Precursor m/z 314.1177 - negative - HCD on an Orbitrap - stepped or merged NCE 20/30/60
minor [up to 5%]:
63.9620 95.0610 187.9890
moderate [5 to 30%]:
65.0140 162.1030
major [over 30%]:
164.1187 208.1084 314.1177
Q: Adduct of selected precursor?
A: [M-H]-
Q: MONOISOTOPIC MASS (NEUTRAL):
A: 315.1253
Q: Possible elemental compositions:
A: C11H23FNO6P (+0.9 ppm), C13H21N3O4S (-1.0 ppm), C14H22NO5P (+4.5 ppm), C19H16F3N (+4.7 ppm); 21 CHNOPSFCl formulas within 5 ppm
Q: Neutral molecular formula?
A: C13H21N3O4S
Q: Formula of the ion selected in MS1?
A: C13H20N3O4S-
Q: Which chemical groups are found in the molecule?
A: carboxylic acid, sulfonamide, piperidine, imidazole
Q: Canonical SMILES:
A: CCCS(=O)(=O)N1CCCC(c2nc(C(=O)O)c(C)[nH]2)C1
